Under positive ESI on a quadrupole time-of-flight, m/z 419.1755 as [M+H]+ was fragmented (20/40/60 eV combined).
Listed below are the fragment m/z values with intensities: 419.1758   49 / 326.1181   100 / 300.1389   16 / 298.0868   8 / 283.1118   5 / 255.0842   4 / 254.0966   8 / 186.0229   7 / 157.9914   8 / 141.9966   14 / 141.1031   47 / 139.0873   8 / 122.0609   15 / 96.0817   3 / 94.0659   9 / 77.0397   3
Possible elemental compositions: C20H26N4O4S (+1.8 ppm), C17H24F2N4O6 (+4.4 ppm), C19H31Cl2F3O2 (+6.9 ppm), C21H29ClF2O4 (-9.6 ppm); 153 CHNOPSFCl formulas within 10 ppm. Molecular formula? C20H26N4O4S. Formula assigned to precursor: C20H27N4O4S+. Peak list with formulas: 326.1181 C14H20N3O4S+, 300.1389 C13H22N3O3S+, 157.9914 C5H4NO3S+, 141.9966 C5H4NO2S+, 141.1031 C7H13N2O+, 139.0873 C7H11N2O+, 122.0609 C7H8NO+, 94.0659 C6H8N+. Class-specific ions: 77.0397 = phenyl. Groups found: sulfonamide; urea; benzene ring; pyridine; piperidine. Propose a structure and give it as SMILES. C1CCCN(S(=O)(=O)c2cnccc2OCC)C1CNC(=O)Nc1ccccc1. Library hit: 3-({1-[(4-ethoxypyridin-3-yl)sulfonyl]piperidin-2-yl}methyl)-1-phenylurea.
